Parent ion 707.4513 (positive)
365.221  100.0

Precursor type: [2M+Na]+. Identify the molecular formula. C21H30N2O2. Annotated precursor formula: C42H60N4NaO4+. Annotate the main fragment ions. 365.221 C21H30N2NaO2+. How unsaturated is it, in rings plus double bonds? 8. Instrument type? Bruker timsTOF Pro 2. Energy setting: stepped 20/40/60 eV. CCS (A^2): 259.3.
